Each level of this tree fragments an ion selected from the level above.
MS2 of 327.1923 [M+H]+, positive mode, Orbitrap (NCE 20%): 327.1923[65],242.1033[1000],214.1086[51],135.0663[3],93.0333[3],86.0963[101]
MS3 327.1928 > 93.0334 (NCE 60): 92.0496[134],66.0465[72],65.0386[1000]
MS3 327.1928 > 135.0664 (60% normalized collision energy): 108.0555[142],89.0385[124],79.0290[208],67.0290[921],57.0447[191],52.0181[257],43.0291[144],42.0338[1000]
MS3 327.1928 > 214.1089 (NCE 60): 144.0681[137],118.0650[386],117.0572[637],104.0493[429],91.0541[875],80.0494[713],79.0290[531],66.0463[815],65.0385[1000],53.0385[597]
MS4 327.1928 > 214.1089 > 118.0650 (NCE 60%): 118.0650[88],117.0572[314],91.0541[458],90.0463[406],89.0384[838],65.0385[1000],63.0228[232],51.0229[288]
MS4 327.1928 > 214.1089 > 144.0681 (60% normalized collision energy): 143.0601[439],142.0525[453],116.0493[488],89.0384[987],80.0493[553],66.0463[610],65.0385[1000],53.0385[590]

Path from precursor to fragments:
C17H23N6O+ -(C11H18N6)-> C6H5O+
C17H23N6O+ -(C11H16N2O)-> C6H7N4+
C17H23N6O+ -(C6H11NO)-> C11H12N5+ -(C3H4N4)-> C8H8N+
C17H23N6O+ -(C6H11NO)-> C11H12N5+ -(C2H4N3)-> C9H8N2+
Question: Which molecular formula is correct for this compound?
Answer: C17H22N6O
Question: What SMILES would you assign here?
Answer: Cc1nnc2ccc(NCC(c3ccco3)N3CCCCC3)nn12
